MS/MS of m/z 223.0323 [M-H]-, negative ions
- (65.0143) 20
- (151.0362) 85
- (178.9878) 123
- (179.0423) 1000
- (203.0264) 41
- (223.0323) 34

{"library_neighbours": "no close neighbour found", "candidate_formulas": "C10H6F2N2O2 (-0.7 ppm), C5H7ClF2N6 (+3.1 ppm), C12H10ClFO (-3.8 ppm); 8 CHNOPSFCl formulas within 5 ppm", "formula": "C10H6F2N2O2", "smiles": "O=C(O)c1cn[nH]c1-c1c(F)cccc1F", "instrument": "Orbitrap ID-X", "collision_energy": "NCE 30"}
